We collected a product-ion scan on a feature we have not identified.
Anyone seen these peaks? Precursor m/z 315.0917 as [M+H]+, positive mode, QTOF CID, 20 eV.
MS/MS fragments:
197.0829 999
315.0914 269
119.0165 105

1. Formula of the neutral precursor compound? C15H14N4O2S
2. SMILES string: CC(CSc1ccc2nnc(-c3ccccc3)n2n1)C(=O)O
3. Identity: 2-methyl-3-({3-phenyl-[1,2,4]triazolo[4,3-b]pyridazin-6-yl}sulfanyl)propanoic acid
